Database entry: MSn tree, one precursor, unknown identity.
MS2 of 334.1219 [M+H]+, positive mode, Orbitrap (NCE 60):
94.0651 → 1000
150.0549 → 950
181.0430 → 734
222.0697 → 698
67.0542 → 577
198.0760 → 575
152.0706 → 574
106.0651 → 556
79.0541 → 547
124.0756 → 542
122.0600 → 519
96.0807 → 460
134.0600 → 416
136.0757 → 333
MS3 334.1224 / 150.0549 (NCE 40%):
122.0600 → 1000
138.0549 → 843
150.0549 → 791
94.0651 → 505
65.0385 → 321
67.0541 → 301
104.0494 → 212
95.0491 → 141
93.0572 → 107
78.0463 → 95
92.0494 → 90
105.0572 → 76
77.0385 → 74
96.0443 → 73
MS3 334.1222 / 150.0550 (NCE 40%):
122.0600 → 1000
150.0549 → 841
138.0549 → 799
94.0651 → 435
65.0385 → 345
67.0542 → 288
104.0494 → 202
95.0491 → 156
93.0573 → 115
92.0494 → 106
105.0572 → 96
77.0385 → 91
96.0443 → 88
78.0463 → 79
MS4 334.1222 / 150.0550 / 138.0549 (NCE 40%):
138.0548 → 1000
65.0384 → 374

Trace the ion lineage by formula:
C16H20N3O3S+, minus C8H12N2OS gives C8H8NO2+, minus C gives C7H8NO2+
formula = C16H19N3O3S
smiles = O=C(Nc1nc2c(s1)CCCC2)c1coc(C2CCOCC2)n1
